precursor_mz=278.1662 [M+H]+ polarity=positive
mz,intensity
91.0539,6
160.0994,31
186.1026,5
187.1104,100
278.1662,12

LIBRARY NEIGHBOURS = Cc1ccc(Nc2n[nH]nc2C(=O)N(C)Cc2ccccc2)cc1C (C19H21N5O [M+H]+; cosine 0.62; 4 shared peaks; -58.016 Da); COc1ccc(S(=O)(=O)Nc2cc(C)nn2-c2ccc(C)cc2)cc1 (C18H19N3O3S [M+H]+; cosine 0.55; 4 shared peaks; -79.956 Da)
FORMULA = C18H19N3
FRAGMENTS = 187.1104 C11H13N3+, 186.1026 C11H12N3+, 91.0539 C7H7+
SMILES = Cc1nc(-c2cccc(NCc3ccccc3)c2)[nH]c1C
INSTRUMENT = Orbitrap ID-X
COLLISION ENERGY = NCE 45
